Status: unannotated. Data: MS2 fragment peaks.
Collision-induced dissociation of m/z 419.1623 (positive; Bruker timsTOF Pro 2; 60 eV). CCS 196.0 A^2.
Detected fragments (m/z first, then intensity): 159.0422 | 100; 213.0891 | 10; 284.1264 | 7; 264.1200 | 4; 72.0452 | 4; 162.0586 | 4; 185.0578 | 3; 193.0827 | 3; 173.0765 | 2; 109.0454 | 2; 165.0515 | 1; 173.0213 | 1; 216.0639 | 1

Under [M+H]+, neutral M equals 419.1623 - 1.0073 = 418.1550 Da.
formula_candidates=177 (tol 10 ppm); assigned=C19H25F3N2O3S; error=+2.9 ppm; rdbe=7
Diagnostic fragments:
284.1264 C15H17F3NO+, loss of C4H9NO2S
264.1200 C15H16F2NO+, loss of C4H10FNO2S
213.0891 C12H12F3+, loss of C7H14N2O3S
185.0578 C10H8F3+, loss of C9H18N2O3S
162.0586 C6H12NO2S+, loss of C13H14F3NO
159.0422 C8H6F3+, loss of C11H20N2O3S
72.0452 C3H6NO+, loss of C16H20F3NO2S
Explained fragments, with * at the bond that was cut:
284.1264 *CCNC(=O)C1(c2cccc(C(F)(F)F)c2)CCCC1
213.0891 *C1(c2cccc(C(F)(F)F)c2)CCCC1
162.0586 *CCN1CCS(=O)(=O)CC1
72.0452 *CCNC(*)=O
Record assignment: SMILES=C1CN(CCNC(=O)C2(c3cccc(C(F)(F)F)c3)CCCC2)CCS1(=O)=O; formula=C19H25F3N2O3S
